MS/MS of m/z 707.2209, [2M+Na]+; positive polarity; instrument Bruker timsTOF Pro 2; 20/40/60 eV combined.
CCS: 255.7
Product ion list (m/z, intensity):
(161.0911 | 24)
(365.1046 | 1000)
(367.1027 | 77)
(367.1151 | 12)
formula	C17H18N4O2S
